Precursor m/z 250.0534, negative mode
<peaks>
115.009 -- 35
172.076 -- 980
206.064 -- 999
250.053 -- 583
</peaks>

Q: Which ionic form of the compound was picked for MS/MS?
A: [M-H]-
Q: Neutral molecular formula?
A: C12H13NO3S
Q: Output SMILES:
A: O=C(O)C1CSC(Cc2ccccc2)C(=O)N1
Q: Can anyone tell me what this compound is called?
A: 6-benzyl-5-oxothiomorpholine-3-carboxylic acid
Q: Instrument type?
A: Orbitrap ID-X
Q: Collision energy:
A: 15% (normalized)
